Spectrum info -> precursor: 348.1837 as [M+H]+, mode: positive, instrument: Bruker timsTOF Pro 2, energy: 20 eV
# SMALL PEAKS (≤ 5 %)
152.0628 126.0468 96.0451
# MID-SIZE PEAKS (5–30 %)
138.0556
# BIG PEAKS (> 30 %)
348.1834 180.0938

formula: C17H22FN5O2
fragments: 180.0938 C9H11FN3+; 138.0556 C7H8NO2+
smiles: c1nc(N2CCCC(N(C)C(=O)c3c(CC)noc3C)C2)ncc1F
